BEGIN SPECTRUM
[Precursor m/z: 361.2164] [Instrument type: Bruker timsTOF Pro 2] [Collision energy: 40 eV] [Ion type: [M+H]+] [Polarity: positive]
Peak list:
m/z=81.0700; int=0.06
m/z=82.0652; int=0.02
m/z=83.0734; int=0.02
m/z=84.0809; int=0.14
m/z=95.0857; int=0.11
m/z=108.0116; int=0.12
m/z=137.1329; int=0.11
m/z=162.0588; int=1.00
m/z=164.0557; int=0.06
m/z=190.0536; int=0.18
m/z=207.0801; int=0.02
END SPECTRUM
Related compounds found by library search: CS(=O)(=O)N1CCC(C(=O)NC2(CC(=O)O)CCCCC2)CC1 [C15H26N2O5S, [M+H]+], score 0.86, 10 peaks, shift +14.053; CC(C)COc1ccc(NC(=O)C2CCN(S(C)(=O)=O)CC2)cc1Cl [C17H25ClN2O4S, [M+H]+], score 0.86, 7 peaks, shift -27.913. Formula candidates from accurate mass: C17H29F5O2 (+1.0 ppm), C12H27F3N6O3 (-1.5 ppm), C17H32N2O4S (+2.3 ppm), C18H25FN6O (+4.8 ppm), C12H30F2N6O2S (-7.7 ppm); 38 CHNOPSFCl formulas within 10 ppm. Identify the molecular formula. C17H32N2O4S. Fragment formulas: 190.0536 C7H12NO3S+; 162.0588 C6H12NO2S+; 84.0809 C5H10N+. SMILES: CC1CC(C)(C)CC(CO)(NC(=O)C2CCN(S(C)(=O)=O)CC2)C1. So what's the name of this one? N-[1-(hydroxymethyl)-3,3,5-trimethylcyclohexyl]-1-methanesulfonylpiperidine-4-carboxamide.
